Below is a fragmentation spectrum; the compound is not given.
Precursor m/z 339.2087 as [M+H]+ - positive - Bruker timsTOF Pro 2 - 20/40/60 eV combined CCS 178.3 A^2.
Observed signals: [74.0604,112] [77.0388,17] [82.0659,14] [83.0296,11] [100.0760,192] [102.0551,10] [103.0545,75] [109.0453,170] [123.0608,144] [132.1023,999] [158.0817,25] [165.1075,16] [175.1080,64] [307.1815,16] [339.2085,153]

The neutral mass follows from [M+H]+ as 339.2087 - 1.0073 = 338.2014 Da.
Accurate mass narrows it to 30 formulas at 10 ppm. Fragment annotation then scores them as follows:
C15H28F2N2O4 -0.9 ppm, 75%
C18H27FN2O3 +2.5 ppm, 99%
C10H26N8O5 -3.5 ppm, 75%
C21H26N2O2 +5.9 ppm, 76%
C13H30N4O4S +7.8 ppm, 76%
With C18H27FN2O3, the peak at m/z 109.0453 becomes C7H6F+; with C21H26N2O2 it stays unassigned.
Since C18H27FN2O3 explains more fragment intensity than any rival, it was chosen (+2.5 ppm, RDBE 6).
Annotated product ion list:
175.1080 C7H15N2O3+, loss of C11H13F
132.1023 C6H14NO2+, loss of C12H14FNO
109.0453 C7H6F+, loss of C11H22N2O3; fluorobenzyl
100.0760 C5H10NO+, loss of C13H18FNO2; methylene-morpholinium
74.0604 C3H8NO+, loss of C15H20FNO2
Interpreted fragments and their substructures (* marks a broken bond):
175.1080 *NC(=O)N1CCOC(COC)C1
132.1023 *N1CCOC(COC)C1
109.0453 *C(*)c1cccc(F)c1
100.0760 *CC1CN(*)CCO1
The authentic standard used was N-[1-(3-fluorophenyl)-2,2-dimethylpropyl]-2-(methoxymethyl)morpholine-4-carboxamide, C18H27FN2O3, SMILES COCC1CN(C(=O)NC(c2cccc(F)c2)C(C)(C)C)CCO1.
